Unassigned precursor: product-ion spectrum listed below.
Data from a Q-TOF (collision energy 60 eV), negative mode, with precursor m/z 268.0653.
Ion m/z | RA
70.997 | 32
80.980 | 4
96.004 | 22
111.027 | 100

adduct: [M-H]-
neutral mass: 269.0722
fragments: 111.027 C6H7S-; 96.004 C5H4S-
formula: C12H15NO4S
smiles: Cc1scc(C(=O)N2CCOCC2C(=O)O)c1C
